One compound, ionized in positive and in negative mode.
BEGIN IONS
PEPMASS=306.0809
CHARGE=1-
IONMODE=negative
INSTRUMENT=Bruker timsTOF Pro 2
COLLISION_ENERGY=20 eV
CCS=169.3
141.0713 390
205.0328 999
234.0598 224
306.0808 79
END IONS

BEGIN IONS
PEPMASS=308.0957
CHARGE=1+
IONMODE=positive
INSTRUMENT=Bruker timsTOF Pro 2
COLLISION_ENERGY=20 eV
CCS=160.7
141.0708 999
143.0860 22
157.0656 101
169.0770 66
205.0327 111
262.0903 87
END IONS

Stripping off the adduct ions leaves 307.0882 from 306.0809 as [M-H]-, 307.0884 from 308.0957 as [M+H]+.
Formula: C15H17NO4S
Fragments: from the [M+H]+ precursor, 262.0903 C14H16NO2S+, 205.0327 C11H9O2S+, 141.0708 C11H9+
Smiles: Cc1ccc2ccccc2c1S(=O)(=O)N(C)C(C)C(=O)O
